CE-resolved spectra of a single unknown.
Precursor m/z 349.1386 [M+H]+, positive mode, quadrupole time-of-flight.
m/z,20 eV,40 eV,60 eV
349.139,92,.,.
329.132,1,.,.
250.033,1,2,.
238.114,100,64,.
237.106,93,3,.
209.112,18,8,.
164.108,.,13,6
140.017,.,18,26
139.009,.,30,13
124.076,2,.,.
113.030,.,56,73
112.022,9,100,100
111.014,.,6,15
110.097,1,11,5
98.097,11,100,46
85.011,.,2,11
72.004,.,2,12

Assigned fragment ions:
140.017 C6H6NOS+; 113.030 C5H7NS+; 112.022 C5H6NS+; 111.014 C5H5NS+; 110.097 C7H12N+; 98.097 C6H12N+
What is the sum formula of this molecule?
C18H21FN2O2S
SMILES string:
c1cc(F)ccc1OCc1nc(C)c(C(=O)N2CCC(C)CC2)s1
